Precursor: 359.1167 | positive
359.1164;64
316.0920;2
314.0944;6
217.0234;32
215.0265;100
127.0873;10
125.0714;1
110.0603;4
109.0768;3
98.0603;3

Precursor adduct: [M+H]+. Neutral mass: 358.1084. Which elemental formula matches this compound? C19H19ClN2O3. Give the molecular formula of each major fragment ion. 314.0944 C18H17ClNO2+, 215.0265 C13H8ClO+, 127.0873 C6H11N2O+, 110.0603 C6H8NO+, 98.0603 C5H8NO+. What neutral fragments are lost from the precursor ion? CH3NO (formamide (or NH3 + CO)) to 314.0944. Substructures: amide, alcohol, benzene ring, piperidine, aryl chloride. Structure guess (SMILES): NC(=O)C1(O)CCN(C(=O)c2cc(-c3ccccc3)ccc2Cl)CC1. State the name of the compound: 1-{4-chloro-[1,1'-biphenyl]-3-carbonyl}-4-hydroxypiperidine-4-carboxamide. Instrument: Bruker timsTOF Pro 2. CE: 20 eV. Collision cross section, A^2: 185.8.
